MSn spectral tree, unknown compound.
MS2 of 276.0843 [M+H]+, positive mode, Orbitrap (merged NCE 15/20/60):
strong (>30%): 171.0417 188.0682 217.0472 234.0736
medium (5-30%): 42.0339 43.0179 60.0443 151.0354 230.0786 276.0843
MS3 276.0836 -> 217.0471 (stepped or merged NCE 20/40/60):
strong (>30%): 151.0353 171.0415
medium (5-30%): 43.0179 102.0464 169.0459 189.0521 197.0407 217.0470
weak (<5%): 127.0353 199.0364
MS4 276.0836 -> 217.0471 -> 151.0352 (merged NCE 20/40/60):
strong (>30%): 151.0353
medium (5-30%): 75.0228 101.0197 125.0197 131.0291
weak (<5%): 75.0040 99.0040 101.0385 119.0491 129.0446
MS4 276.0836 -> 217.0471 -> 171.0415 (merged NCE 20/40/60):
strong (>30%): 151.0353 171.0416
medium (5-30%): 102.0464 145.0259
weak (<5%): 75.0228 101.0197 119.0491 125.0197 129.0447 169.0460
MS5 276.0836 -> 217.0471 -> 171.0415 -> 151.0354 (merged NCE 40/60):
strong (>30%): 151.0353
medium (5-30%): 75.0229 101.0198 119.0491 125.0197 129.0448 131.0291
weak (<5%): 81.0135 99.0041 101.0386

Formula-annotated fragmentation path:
C12H13F3NO3+ -(C2H5NO)-> C10H8F3O2+ -(CH3FO2)-> C9H5F2+
C12H13F3NO3+ -(C2H5NO)-> C10H8F3O2+ -(CH2O2)-> C9H6F3+ -(FH)-> C9H5F2+
1. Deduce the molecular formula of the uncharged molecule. C12H12F3NO3
2. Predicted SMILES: CC(=O)NC(C)(C(=O)O)c1cccc(C(F)(F)F)c1
